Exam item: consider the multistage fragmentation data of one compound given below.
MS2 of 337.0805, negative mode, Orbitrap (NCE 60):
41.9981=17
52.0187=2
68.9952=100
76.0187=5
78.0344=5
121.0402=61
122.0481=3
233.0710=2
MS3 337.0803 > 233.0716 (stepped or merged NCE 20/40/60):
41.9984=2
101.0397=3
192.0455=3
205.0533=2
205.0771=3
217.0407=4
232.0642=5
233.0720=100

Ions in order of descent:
C16H12F3N2O3- -(CH3F3O2)-> C15H9N2O-
1. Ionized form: [M-H]-
2. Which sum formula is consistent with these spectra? C16H13F3N2O3
3. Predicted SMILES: O=C(O)c1ccc(C(=O)NC(CC(F)(F)F)c2ccccc2)nc1
